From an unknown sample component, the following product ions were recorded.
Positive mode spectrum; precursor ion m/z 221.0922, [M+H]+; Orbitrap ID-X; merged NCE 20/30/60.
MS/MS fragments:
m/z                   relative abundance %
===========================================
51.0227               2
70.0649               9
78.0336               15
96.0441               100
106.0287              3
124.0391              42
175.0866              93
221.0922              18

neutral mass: 220.0848
precursor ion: C11H13N2O3+
fragments: 175.0866 C10H11N2O+, 124.0391 C6H6NO2+, 106.0287 C6H4NO+, 96.0441 C5H6NO+, 78.0336 C5H4N+, 70.0649 C4H8N+
formula: C11H12N2O3
smiles: O=C(c1ccccn1)N1CCCC1C(=O)O
